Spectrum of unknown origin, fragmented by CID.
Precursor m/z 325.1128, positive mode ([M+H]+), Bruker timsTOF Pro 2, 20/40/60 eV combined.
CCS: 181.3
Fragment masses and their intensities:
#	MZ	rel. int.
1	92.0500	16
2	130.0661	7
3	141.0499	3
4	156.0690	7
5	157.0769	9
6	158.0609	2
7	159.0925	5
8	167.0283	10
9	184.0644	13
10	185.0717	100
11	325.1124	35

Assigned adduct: [M+H]+. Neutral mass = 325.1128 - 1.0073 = 324.1055 Da.
Taking C17H16N4OS from the 62 candidates at 10 ppm (+3.2 ppm error, RDBE 12).
Assign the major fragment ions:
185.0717 C11H9N2O+, loss of C6H8N2S
184.0644 C11H8N2O+, loss of C6H9N2S
167.0283 C7H7N2OS+, loss of C10H10N2
159.0925 C10H11N2+, loss of C7H6N2OS
157.0769 C10H9N2+, loss of C7H8N2OS
156.0690 C10H8N2+, loss of C7H9N2OS
92.0500 C6H6N+, loss of C11H11N3OS
The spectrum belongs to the C17H16N4OS compound C1CC1c1cnc(NC(=O)c2cccn2Cc2ccncc2)s1.
